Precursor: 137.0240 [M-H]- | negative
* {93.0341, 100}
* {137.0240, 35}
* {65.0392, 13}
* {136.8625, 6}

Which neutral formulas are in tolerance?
C5H8F2S (-1.5 ppm), C7H6O3 (-3.0 ppm)
Best-fit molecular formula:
C7H6O3
Identify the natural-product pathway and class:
Shikimates and Phenylpropanoids; Phenolic acids (C6-C1); Simple phenolic acids
Compound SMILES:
O=C(O)c1ccccc1O
Assigned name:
salicylic acid
List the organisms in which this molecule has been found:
Nicotiana tabacum, Filipendula ulmaria, Vitis vinifera, Vicia faba and others
Which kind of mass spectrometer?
Orbitrap ID-X
Energy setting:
merged NCE 20/30/60
